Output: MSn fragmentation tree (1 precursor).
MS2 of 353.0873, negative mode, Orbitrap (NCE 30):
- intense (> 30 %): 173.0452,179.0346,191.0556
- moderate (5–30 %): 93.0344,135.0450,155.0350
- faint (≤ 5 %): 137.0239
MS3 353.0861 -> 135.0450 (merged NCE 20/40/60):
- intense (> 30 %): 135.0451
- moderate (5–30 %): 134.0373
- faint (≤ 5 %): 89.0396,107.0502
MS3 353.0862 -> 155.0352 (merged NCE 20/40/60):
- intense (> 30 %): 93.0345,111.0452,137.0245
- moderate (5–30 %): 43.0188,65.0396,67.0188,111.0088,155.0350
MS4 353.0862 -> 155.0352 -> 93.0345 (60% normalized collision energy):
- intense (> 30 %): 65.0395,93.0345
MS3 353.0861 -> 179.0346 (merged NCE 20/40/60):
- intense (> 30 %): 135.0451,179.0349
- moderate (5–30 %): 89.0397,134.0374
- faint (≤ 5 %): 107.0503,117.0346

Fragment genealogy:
C16H17O9- -(C8H10O7)-> C8H7O2-
C16H17O9- -(C9H10O5)-> C7H7O4- -(CH2O3)-> C6H5O-
C16H17O9- -(C7H10O5)-> C9H7O4-
1. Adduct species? [M-H]-
2. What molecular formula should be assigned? C16H18O9
3. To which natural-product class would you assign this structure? Shikimates and Phenylpropanoids > Phenylpropanoids (C6-C3) > Cinnamic acids and derivatives
4. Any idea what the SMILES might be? O=C(C=Cc1ccc(O)c(O)c1)OC1C(O)CC(O)(C(=O)O)CC1O
5. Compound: Cryptochlorogenic acid
6. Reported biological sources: Prunus domestica, Morus alba and others
